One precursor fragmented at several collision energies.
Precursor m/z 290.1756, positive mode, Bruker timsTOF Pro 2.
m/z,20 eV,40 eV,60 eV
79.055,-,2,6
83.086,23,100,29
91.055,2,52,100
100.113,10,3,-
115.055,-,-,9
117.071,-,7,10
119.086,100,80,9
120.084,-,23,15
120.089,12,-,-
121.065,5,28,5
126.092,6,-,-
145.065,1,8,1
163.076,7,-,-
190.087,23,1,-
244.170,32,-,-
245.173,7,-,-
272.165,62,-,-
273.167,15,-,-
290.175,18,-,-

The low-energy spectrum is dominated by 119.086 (C9H11+), the high-energy spectrum by 91.055 (C7H7+).
Ion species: [M+H]+
Annotated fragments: 272.165 C17H22NO2+; 244.170 C16H22NO+; 190.087 C11H12NO2+; 121.065 C8H9O+; 119.086 C9H11+; 117.071 C9H9+; 91.055 C7H7+; 83.086 C6H11+
Top-ranked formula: C17H23NO3
Structure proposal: CC(CC(=O)NC1CCCCC1)(C(=O)O)c1ccccc1
Record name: 3-(cyclohexylcarbamoyl)-2-methyl-2-phenylpropanoic acid
